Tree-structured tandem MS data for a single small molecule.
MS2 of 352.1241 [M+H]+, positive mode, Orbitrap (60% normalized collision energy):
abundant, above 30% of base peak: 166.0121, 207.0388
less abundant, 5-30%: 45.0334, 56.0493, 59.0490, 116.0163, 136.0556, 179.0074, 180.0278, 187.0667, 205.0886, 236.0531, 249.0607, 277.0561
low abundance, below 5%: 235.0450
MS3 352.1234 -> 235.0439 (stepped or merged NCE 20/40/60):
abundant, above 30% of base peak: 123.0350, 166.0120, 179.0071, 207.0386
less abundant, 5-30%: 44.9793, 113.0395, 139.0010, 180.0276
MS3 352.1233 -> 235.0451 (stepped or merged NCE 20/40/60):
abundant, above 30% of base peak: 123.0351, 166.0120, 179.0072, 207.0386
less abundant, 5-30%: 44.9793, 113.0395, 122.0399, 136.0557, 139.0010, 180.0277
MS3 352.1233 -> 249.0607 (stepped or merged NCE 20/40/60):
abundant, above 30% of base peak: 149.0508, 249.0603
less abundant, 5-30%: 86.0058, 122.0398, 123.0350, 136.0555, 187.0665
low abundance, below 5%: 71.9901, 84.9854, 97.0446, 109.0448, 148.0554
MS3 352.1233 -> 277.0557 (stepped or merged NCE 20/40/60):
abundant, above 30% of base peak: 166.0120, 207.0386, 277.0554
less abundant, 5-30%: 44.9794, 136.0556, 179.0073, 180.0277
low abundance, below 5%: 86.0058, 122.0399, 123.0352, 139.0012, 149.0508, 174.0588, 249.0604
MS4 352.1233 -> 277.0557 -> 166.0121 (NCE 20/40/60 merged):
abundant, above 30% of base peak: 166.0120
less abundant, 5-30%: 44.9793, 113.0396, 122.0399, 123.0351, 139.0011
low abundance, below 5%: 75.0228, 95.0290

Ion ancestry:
C15H19FN5O2S+ -(C5H11NO2)-> C10H8FN4S+
C15H19FN5O2S+ -(C5H11NO2)-> C10H8FN4S+
C15H19FN5O2S+ -(C4H9NO2)-> C11H10FN4S+
C15H19FN5O2S+ -(C3H9NO)-> C12H10FN4OS+
Q: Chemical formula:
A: C15H18FN5O2S
Q: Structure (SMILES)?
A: COCCNC(=O)CSc1nnc2n1CCN2c1ccc(F)cc1
